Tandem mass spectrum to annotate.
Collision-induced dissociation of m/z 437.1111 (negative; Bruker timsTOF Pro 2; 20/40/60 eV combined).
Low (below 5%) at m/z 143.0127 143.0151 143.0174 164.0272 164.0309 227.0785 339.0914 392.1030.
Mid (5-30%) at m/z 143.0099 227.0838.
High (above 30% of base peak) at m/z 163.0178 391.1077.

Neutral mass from [M+HCOO]-: 437.1111 - 44.9982 = 392.1129 Da.
Formula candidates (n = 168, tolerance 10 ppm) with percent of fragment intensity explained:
C21H20N4S2 -0.1 ppm, 100%
C13H21F5N4S2 +0.3 ppm, 100%
C13H16N10O3S +0.4 ppm, 100%
C16H12F4N8 +2.0 ppm, 100%
C20H16F4N2O2 -4.8 ppm, 100%
Coverage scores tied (C20H16F4N2O2, C21H20N4S2); formula set to C20H16F4N2O2 (-4.8 ppm, RDBE 12).
The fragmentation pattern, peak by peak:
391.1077 C20H15F4N2O2-, loss of formic acid from the adduct (CH2O2)
163.0178 C7H3F4-, loss of C14H14N2O4
Substructures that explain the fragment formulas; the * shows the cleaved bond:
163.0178 *c1ccc(C(F)(F)F)c(F)c1
So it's N(CCc1coc(-c2ccc(C)cc2)n1)C(=O)c1ccc(C(F)(F)F)c(F)c1, which fits C20H16F4N2O2.
